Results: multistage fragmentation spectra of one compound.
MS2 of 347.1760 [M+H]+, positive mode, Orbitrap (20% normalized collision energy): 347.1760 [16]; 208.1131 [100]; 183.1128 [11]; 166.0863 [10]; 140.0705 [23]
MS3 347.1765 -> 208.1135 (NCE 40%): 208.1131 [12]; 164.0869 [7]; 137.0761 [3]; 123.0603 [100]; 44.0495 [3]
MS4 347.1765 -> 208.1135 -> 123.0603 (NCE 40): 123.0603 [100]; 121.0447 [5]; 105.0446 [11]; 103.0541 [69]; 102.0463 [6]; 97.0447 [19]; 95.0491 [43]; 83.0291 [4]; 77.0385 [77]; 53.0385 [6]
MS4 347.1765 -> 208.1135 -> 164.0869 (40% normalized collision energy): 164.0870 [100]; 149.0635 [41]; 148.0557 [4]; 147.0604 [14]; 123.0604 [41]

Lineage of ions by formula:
C19H24FN2O3+ -(C7H9NO2)-> C12H15FNO+ -(C4H7NO)-> C8H8F+
C19H24FN2O3+ -(C7H9NO2)-> C12H15FNO+ -(C2H4O)-> C10H11FN+
Question: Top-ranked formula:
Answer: C19H23FN2O3
Question: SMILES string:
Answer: COc1cc(C)n(CCNC(=O)CCc2ccc(F)c(C)c2)c(=O)c1
